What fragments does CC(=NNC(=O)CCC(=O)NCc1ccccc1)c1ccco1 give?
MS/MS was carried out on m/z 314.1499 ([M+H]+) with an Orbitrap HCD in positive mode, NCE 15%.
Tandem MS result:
(207.0763 999) "C10H11N2O3+" | (190.0860 648) "C11H12NO2+" | (125.0707 399) "C6H9N2O+" | (314.1496 184) "C17H20N3O3+" |
(91.0541 113) "C7H7+" | (81.0333 28) | (108.0443 25) "C6H6NO+"
